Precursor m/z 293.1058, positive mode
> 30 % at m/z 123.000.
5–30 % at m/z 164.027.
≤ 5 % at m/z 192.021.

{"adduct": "[M+H]+", "formula": "C15H17ClN2O2", "rdbe": "8", "smiles": "Cn1c(C(=O)NC2CCOCC2)c(Cl)c2ccccc21", "name": "3-chloro-1-methyl-N-(oxan-4-yl)-1H-indole-2-carboxamide", "instrument": "Bruker timsTOF Pro 2", "collision_energy": "60 eV", "ccs": "164.7"}
